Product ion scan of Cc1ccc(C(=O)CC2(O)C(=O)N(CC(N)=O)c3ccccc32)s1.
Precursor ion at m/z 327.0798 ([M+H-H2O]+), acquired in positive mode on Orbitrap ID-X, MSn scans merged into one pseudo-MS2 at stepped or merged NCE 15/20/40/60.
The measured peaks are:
44.9793:11 53.0385:57 68.9792:3 97.0106:14 125.0055:100 130.0654:3 158.0603:2
